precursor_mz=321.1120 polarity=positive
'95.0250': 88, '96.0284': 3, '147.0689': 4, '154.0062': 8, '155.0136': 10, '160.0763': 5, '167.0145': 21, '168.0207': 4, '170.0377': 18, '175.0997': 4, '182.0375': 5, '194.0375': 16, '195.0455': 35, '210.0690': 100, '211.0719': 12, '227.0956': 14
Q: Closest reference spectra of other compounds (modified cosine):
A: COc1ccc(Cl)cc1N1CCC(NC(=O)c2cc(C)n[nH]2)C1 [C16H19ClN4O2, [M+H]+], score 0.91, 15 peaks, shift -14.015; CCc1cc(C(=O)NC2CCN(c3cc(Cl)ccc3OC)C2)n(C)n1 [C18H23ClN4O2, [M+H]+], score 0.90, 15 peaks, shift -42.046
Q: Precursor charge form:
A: [M+H]+
Q: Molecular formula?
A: C15H17ClN4O2
Q: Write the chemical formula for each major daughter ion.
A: 227.0956 C11H16ClN2O+; 210.0690 C11H13ClNO+; 194.0375 C10H9ClNO+; 182.0375 C9H9ClNO+; 170.0377 C8H9ClNO+; 160.0763 C10H10NO+; 154.0062 C7H5ClNO+
Q: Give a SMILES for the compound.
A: COc1ccc(Cl)cc1N1CCC(NC(=O)c2cn[nH]c2)C1
Q: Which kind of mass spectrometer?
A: Bruker timsTOF Pro 2
Q: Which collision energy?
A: 40 eV
Q: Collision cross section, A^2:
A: 175.5
